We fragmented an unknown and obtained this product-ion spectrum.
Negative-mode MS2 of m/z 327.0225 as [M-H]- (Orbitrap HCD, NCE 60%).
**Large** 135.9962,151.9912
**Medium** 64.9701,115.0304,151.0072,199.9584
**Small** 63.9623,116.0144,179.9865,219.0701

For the [M-H]- case the neutral comes to 327.0225 + 1.0073 = 328.0298 Da.
Exam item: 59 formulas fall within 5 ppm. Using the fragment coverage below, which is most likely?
C10H14ClFN2O5S +0.5 ppm, 96%
C9H14FN2O6PS +1.1 ppm, 100%
C12H11ClFN4O2P +1.7 ppm, 94%
C8H10F2N4O6S +2.6 ppm, 100%
C13H13ClN2O4S +4.0 ppm, 100%
Coverage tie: C13H13ClN2O4S and C8H10F2N4O6S. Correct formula C13H13ClN2O4S, mass error +4.0 ppm, RDBE 8.
Fragment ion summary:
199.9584 C7H3ClNO2S-, loss of C6H9NO2
135.9962 C7H3ClN-, loss of C6H9NO4S
64.9701 HO2S-, loss of C13H11ClN2O2
63.9623 O2S-, loss of C13H12ClN2O2
Fragment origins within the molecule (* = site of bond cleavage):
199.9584 *S(=O)(=O)c1ccc(C#N)c(Cl)c1
135.9962 *c1ccc(C#N)c(Cl)c1
Conclusion: rac-(3R,4R)-1-(3-chloro-4-cyanobenzenesulfonyl)-4-methylpyrrolidine-3-carboxylic acid, C13H13ClN2O4S, CC1CN(S(=O)(=O)c2ccc(C#N)c(Cl)c2)CC1C(=O)O.
